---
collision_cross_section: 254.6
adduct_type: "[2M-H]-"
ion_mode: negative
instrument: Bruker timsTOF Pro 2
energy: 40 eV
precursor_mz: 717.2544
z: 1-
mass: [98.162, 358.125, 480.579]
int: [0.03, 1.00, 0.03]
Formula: C18H21N3O3S
Precursor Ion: C36H41N6O6S2-
